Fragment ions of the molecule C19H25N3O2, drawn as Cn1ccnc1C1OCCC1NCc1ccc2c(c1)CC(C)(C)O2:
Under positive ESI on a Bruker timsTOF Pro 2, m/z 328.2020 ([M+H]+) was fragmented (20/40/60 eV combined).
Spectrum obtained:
91.055 (134, C7H7+), 105.070 (25, C8H9+), 119.050 (140, C8H7O+), 133.066 (26, C9H9O+), 143.086 (31, C11H11+), 161.097 (999, C11H13O+), 328.202 (27, C19H26N3O2+)
